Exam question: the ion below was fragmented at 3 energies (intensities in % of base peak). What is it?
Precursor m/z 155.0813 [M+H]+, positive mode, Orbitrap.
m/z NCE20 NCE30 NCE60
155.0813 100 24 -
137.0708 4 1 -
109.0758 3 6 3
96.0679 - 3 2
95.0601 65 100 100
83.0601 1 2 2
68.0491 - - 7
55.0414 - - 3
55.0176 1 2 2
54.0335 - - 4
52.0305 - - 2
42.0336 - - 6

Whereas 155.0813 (C7H11N2O2+) is the most intense fragment under gentle conditions, 95.0601 (C5H7N2+) prevails under harsh ones.
Question: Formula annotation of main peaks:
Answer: 95.0601 C5H7N2+
Question: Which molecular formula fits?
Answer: C7H10N2O2
Question: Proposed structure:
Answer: Cn1nccc1CCC(=O)O
